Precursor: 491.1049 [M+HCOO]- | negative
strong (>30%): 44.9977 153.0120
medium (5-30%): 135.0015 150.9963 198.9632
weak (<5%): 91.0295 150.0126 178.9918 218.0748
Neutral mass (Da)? 446.1082. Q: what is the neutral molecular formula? C20H22N4O4S2. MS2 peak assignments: 198.9632 C6H3N2O2S2-; 135.0015 C6H3N2S-. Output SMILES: COc1cccc(CNC(=O)C2CCCN(S(=O)(=O)c3cccc4nsnc34)C2)c1. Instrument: Orbitrap ID-X. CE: NCE 60%.
